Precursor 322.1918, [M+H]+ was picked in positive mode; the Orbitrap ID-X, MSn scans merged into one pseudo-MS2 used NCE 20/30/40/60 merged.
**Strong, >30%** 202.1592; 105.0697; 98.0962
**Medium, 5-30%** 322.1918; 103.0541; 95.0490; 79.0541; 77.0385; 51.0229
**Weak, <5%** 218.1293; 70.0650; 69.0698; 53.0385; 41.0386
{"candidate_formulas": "C20H23N3O (+1.3 ppm), C12H24F5N3O (+1.8 ppm), C10H21F2N9O (+2.5 ppm), C12H27N5O3S (+3.3 ppm); 9 CHNOPSFCl formulas within 5 ppm", "formula": "C20H23N3O", "precursor_ion": "C20H24N3O+", "fragments": "202.1592 C14H20N+, 105.0697 C8H9+, 98.0962 C6H12N+, 95.0490 C6H7O+, 51.0229 C4H3+", "groups": "tertiary amine; nitrile; benzene ring; pyridine; piperidine", "smiles": "CC(c1ccccc1)N1CCC(COc2cc(C#N)ccn2)CC1"}
